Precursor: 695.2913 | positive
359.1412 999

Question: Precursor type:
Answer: [2M+Na]+
Question: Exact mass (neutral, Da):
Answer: 336.1508
Question: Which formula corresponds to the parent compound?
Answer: C17H24N2O3S
Question: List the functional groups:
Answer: sulfonamide; benzene ring; morpholine
Question: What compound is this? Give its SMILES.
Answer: N1(S(=O)(=O)N2CC(C)OC(C)C2)CC=C(c2ccccc2)CC1
Question: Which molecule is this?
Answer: 2,6-dimethyl-4-[(4-phenyl-1,2,3,6-tetrahydropyridin-1-yl)sulfonyl]morpholine
Question: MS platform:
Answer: Bruker timsTOF Pro 2
Question: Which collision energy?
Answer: 60 eV
Question: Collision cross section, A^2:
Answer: 265.1
